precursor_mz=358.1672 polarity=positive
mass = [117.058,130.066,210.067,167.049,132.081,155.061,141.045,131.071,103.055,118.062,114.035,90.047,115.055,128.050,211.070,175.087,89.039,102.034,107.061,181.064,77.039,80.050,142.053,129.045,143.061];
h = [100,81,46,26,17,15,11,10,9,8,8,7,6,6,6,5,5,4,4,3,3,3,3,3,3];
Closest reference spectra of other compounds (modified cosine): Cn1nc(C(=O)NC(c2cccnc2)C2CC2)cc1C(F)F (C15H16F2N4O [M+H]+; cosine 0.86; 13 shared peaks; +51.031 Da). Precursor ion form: [M+H]+. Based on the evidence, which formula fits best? C21H19N5O. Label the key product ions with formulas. 210.067 C12H8N3O+, 155.061 C10H7N2+, 132.081 C9H10N+, 130.066 C9H8N+, 117.058 C8H7N+. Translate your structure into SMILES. Cc1cc(C(=O)NC(c2cccnc2)C2CC2)nn1-c1cccc(C#N)c1. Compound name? 1-(3-cyanophenyl)-N-[cyclopropyl(pyridin-3-yl)methyl]-5-methyl-1H-pyrazole-3-carboxamide. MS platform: Bruker timsTOF Pro 2. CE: 60 eV. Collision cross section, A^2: 201.7.
